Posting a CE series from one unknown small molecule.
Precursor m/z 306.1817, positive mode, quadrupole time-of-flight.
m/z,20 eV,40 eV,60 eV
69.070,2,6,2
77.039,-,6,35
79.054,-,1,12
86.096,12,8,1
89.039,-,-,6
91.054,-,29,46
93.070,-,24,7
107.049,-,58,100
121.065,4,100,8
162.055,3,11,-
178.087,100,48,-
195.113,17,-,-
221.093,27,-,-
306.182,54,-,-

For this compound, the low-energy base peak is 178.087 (C10H12NO2+) and the high-energy base peak is 107.049 (C7H7O+).
- The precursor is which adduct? [M+H]+
- Molecular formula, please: C16H23N3O3
- Structure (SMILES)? CNC(=O)COc1cccc(CNC(=O)NCC2CC2C)c1
- Compound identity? N-methyl-2-{3-[({[(2-methylcyclopropyl)methyl]carbamoyl}amino)methyl]phenoxy}acetamide
